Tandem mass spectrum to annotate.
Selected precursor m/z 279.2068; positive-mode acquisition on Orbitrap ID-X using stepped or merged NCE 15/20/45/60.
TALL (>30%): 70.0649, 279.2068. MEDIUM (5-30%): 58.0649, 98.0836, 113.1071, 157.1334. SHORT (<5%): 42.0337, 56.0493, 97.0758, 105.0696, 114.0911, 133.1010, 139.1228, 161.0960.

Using [M+H]+, the arithmetic 279.2068 - 1.0073 gives 278.1995 Da for M.
Mass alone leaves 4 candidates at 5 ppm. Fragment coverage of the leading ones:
C16H26N2O2 +0.3 ppm, 100%
C9H26N8S -2.1 ppm, 80%
C11H27ClN6 +3.4 ppm, 78%
C13H27FN2O3 -3.8 ppm, 82%
C16H26N2O2 is favoured by the fragmentation data (+0.3 ppm; RDBE 5).
Formulas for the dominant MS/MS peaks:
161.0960 C11H13O+, loss of C5H14N2O
157.1334 C8H17N2O+, loss of C8H10O
113.1071 C6H13N2+, loss of C10H14O2
105.0696 C8H9+, loss of C8H18N2O2
98.0836 C5H10N2+, loss of C11H17O2
70.0649 C4H8N+, loss of C12H19NO2
58.0649 C3H8N+, loss of C13H19NO2
Here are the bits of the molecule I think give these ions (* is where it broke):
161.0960 *CC(*)COc1cccc(C)c1C
157.1334 *CC(O)CN1CCN(C)CC1
113.1071 *CN1CCN(C)CC1
105.0696 *c1cccc(C)c1C
Verdict: Cc1cccc(OCC(O)CN2CCN(C)CC2)c1C (formula C16H26N2O2).
